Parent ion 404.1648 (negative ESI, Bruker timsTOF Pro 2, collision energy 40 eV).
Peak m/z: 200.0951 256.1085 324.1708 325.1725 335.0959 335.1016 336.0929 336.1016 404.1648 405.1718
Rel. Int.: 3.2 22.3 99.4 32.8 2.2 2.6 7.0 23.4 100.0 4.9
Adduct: [M-H]-
Neutral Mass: 405.1722
Formula: C20H27N3O4S
Smiles: CS(=O)(=O)C1CCCN(C(=O)c2ccc3c(c2)[nH]c(=O)n3C2CCCC2)CC1
